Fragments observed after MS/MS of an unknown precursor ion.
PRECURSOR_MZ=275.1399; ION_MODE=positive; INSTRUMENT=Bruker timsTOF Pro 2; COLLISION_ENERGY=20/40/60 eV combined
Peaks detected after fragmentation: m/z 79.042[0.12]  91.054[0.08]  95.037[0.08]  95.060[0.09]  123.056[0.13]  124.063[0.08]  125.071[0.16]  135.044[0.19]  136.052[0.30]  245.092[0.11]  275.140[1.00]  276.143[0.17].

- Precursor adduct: [M+H]+
- Neutral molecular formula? C15H18N2O3
- 2D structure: COc1ccncc1NCc1cccc(OC)c1OC
